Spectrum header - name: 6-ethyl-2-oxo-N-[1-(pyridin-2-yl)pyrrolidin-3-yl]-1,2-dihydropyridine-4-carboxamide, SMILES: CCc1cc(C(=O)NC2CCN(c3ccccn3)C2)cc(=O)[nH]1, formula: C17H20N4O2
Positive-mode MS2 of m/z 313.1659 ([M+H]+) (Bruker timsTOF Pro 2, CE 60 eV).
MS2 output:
Dominant (30-100%) | 132.0684 [C8H8N2+] / 131.0611 [C8H7N2+] / 107.0611 [C6H7N2+] / 78.0349 [C5H4N+] / 77.0393
Intermediate (5-30%) | 147.0920 [C9H11N2+] / 145.0767 [C9H9N2+] / 130.0659 [C9H8N+] / 122.0606 [C7H8NO+] / 119.0613 [C7H7N2+] / 118.0660 [C8H8N+] / 95.0619 [C5H7N2+] / 94.0657 [C6H8N+] / 93.0579 [C6H7N+] / 80.0502 [C5H6N+] / 79.0548
CCS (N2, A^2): 182.4
